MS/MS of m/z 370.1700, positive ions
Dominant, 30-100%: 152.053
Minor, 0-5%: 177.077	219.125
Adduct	[M+H]+
Candidate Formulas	C19H23N5OS (+1.1 ppm), C10H23F4N5O5 (-2.2 ppm), C16H21F2N5O3 (+4.0 ppm); 29 CHNOPSFCl formulas within 5 ppm
Formula	C19H23N5OS
Fragments	219.125 C11H15N4O+, 177.077 C8H9N4O+, 152.053 C8H10NS+
Smiles	Cc1cc(C(=O)NC2(c3nccs3)CCCC2)c2cnn(C(C)C)c2n1
Instrument	Orbitrap ID-X
Collision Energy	NCE 30
